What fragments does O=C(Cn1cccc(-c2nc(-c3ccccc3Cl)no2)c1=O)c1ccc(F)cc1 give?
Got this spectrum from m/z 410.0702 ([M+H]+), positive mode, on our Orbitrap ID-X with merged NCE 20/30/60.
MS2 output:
109.045 44
123.024 16
133.045 24
135.060 2
137.040 5
140.034 2
162.071 13
230.061 3
258.056 13
276.067 100
410.070 8
